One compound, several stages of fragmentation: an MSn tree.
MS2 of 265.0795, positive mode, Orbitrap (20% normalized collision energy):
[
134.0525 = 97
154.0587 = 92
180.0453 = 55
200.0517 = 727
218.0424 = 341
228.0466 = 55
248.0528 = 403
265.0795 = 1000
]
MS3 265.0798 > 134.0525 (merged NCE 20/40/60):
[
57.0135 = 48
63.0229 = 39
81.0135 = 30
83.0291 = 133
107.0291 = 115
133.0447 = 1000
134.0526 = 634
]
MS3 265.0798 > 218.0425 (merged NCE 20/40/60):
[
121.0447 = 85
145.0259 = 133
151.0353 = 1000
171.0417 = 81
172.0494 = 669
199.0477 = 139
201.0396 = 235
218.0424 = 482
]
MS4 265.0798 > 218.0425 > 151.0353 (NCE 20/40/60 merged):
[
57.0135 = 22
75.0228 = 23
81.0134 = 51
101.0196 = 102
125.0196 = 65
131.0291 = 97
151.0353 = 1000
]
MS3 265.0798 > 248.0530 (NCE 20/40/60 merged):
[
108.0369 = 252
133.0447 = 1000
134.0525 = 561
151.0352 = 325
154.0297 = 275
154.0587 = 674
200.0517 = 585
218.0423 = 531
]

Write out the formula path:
C10H12F3N2O3+ -(CH5NO)-> C9H7F3NO2+
C10H12F3N2O3+ -(H3N)-> C10H9F3NO3+
1. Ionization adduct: [M+H]+
2. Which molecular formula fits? C10H11F3N2O3
3. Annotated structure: CC(N)(c1cc([N+](=O)[O-])ccc1F)C(F)(F)CO
